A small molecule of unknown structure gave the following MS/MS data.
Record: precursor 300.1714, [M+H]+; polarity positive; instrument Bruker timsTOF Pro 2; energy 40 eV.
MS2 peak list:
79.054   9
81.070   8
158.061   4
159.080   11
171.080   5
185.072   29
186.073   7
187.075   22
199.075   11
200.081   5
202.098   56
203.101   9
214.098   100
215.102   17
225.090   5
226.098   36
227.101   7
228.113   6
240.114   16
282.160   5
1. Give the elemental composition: C17H21N3O2
2. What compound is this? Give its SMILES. C=CCC(CO)CNc1nccc(-c2ccc(OC)cc2)n1
